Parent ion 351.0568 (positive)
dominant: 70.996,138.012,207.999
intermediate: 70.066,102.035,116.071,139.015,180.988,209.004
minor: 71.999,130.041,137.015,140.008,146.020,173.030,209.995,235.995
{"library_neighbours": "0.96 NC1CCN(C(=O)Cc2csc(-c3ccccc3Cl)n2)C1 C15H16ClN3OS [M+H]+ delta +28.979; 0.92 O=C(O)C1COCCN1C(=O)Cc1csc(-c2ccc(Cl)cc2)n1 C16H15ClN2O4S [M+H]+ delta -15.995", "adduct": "[M+H]+", "candidate_formulas": "C13H18O7S2 (+0.4 ppm), C16H15ClN2O3S (+0.9 ppm), C9H21Cl2N4O2PS (-1.3 ppm), C14H12ClFN6S (-6.1 ppm); 135 CHNOPSFCl formulas within 10 ppm", "formula": "C16H15ClN2O3S", "diagnostic_ions": "70.066 = pyrrolinium (proline/pyrrolidine immonium)", "smiles": "c1(-c2nc(CC(=O)N3CCCC3C(=O)O)cs2)ccccc1Cl", "instrument": "Bruker timsTOF Pro 2", "collision_energy": "60 eV", "ccs": "177.5"}
